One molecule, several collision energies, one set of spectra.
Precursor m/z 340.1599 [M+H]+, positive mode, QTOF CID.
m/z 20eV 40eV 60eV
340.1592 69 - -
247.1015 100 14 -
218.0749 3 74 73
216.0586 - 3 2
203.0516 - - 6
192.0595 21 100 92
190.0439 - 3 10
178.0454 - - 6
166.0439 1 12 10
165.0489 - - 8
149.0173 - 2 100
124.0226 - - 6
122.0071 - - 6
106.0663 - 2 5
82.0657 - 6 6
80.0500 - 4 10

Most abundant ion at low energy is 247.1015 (C12H15N4S+); at high energy it is 149.0173 (C7H5N2S+).
{"fragments": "247.1015 C12H15N4S+; 218.0749 C11H12N3S+; 192.0595 C9H10N3S+; 166.0439 C7H8N3S+; 149.0173 C7H5N2S+", "formula": "C18H21N5S", "smiles": "Cc1cc2c(N3CCN(CCc4ccccn4)CC3)ncnc2s1"}
